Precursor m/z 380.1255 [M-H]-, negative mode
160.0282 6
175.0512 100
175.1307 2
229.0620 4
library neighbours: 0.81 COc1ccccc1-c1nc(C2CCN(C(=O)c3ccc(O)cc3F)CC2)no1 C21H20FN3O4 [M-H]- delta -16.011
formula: C20H19N3O5
fragments: 229.0620 C12H9N2O3-, 175.0512 C9H7N2O2-, 160.0282 C8H4N2O2-
smiles: COc1ccccc1C(=O)NCCC(=O)Nc1ccc2c(c1)C(=O)N(C)C2=O
instrument: Bruker timsTOF Pro 2
collision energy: 40 eV
ccs: 193.9
